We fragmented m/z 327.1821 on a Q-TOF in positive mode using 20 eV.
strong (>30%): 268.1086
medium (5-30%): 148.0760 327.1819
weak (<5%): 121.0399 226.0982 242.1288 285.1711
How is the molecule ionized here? [M+H]+
Calculate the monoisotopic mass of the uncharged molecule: 326.1743
Formula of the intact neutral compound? C18H22N4O2
Assign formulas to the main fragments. 268.1086 C15H14N3O2+, 242.1288 C14H16N3O+, 148.0760 C9H10NO+
Putative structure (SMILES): C(C)CNC(=O)c1ccc(NCc2cccc(NC(C)=O)c2)nc1
